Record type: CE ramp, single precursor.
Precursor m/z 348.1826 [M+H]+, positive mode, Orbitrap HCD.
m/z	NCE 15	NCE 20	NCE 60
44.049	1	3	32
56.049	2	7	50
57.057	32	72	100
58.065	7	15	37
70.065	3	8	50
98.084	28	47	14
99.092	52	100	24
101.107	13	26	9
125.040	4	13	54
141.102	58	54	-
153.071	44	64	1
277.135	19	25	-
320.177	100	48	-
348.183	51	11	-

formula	C17H22FN5O2
smiles	CCOc1ccc(-c2cn(CC(=O)N3CCN(C)CC3)nn2)cc1F
